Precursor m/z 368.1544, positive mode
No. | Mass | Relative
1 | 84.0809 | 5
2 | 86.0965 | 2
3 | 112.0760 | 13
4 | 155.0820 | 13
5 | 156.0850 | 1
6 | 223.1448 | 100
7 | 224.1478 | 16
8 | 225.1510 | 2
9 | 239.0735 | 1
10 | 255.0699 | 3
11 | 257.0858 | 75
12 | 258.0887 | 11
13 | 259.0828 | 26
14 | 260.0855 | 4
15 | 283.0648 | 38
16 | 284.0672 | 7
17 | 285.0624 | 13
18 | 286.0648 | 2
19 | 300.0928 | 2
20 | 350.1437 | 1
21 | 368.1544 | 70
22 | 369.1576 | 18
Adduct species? [M+H]+
Determine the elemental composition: C18H23ClFN3O2
Hydrogen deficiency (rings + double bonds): 8
What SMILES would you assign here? O=C(Nc1ccc(F)c(Cl)c1)C1CCCN(C(=O)NC2CCCC2)C1
MS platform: Bruker timsTOF Pro 2
Energy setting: 20 eV
CCS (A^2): 192.6
